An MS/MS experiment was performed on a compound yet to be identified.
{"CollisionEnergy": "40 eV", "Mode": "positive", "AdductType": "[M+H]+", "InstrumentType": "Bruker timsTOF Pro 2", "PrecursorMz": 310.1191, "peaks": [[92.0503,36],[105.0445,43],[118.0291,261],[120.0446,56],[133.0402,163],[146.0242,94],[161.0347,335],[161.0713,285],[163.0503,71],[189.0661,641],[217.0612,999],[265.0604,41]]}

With [M+H]+ as the ion type, we get M = 310.1191 - 1.0073 = 309.1118.
Note: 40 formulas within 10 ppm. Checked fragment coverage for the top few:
C10H15N9OS -0.7 ppm, 100%
C17H15N3O3 +1.6 ppm, 100%
C12H16ClN7O +4.3 ppm, 100%
C11H16N7O2P +4.9 ppm, 100%
Rather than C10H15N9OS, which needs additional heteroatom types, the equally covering C17H15N3O3 is selected (+1.6 ppm, RDBE 12).
Fragment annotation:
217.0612 C11H9N2O3+, loss of C6H7N
189.0661 C10H9N2O2+, loss of C7H7NO
163.0503 C8H7N2O2+, loss of C9H9NO
161.0713 C9H9N2O+, loss of C8H7NO2
161.0347 C8H5N2O2+, loss of C9H11NO
146.0242 C8H4NO2+, loss of C9H12N2O
133.0402 C7H5N2O+, loss of C10H11NO2
120.0446 C7H6NO+, loss of C10H10N2O2
118.0291 C7H4NO+, loss of C10H12N2O2
Our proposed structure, CCn1c(=O)[nH]c2cc(C(=O)Nc3ccccc3)ccc2c1=O, matches the formula C17H15N3O3.
